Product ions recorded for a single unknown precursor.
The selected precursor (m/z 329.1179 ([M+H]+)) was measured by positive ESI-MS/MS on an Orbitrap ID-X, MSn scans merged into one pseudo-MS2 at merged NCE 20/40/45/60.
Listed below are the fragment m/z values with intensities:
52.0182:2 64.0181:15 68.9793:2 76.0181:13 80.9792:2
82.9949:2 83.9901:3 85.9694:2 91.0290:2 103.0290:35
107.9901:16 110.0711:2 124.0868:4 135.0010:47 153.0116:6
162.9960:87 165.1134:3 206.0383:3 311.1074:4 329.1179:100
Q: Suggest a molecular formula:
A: C15H16N6OS
Q: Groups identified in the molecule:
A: amide; benzene ring; piperazine; imidazole
Q: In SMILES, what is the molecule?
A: c1cc2nsnc2cc1C(=O)N1CCN(c2nccn2C)CC1
